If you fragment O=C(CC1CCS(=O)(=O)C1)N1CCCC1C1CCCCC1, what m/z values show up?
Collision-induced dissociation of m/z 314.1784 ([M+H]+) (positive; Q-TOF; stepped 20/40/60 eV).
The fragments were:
mz,intensity,formula
67.0544,5,C5H7+
70.0650,3,C4H8N+
81.0700,11,C6H9+
84.0445,6,C4H6NO+
95.0859,15,C7H11+
123.9956,8,
133.0322,16,C5H9O2S+
154.1596,17,C10H20N+
161.0271,18,C6H9O3S+
166.1229,8,C10H16NO+
167.1300,5,C10H17NO+
179.0012,8,
220.1700,37,C14H22NO+
248.2008,5,C16H26NO+
314.1791,100,C16H28NO3S+
